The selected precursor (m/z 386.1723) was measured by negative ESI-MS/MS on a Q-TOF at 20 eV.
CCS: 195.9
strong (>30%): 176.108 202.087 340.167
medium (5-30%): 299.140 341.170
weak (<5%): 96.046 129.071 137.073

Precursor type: [M+HCOO]-. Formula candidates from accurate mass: C19H23N3O3 (+0.5 ppm), C12H23N9OS (-1.6 ppm), C11H27N5O5S (+2.4 ppm), C14H29FNO5P (-7.7 ppm); 42 CHNOPSFCl formulas within 10 ppm. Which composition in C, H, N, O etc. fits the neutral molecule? C19H23N3O3. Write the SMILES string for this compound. Cc1noc(C2CC2)c1NC(=O)NC(c1ccccc1)C1CCCO1.
